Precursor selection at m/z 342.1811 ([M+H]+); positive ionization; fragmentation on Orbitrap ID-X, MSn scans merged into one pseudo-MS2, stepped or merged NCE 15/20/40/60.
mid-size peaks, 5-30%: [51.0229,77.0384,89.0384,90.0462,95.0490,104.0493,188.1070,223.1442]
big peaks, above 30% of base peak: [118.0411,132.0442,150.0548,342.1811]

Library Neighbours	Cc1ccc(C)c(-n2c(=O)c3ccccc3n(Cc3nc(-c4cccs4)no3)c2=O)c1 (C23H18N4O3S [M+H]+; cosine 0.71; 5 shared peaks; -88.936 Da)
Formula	C19H23N3O3
Diagnostic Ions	77.0384 = phenyl
Groups	amide; urea; benzene ring
Smiles	CCCCN(Cc1ccc(C(=O)NO)cc1)C(=O)Nc1ccccc1
Name	Nexturastat A
